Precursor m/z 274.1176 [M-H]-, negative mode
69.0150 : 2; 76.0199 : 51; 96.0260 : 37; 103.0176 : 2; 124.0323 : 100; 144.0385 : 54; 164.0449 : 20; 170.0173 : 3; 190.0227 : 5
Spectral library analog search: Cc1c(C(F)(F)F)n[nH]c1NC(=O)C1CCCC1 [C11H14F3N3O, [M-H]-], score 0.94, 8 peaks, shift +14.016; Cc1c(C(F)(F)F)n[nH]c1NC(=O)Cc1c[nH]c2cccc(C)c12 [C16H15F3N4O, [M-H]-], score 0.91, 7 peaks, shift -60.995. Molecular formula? C12H16F3N3O. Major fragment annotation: 164.0449 C5H5F3N3-. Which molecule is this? 3-cyclopropyl-N-[4-methyl-3-(trifluoromethyl)-1H-pyrazol-5-yl]butanamide. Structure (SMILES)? Cc1c(C(F)(F)F)n[nH]c1NC(=O)CC(C)C1CC1. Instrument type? Bruker timsTOF Pro 2. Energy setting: 60 eV. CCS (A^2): 161.0.
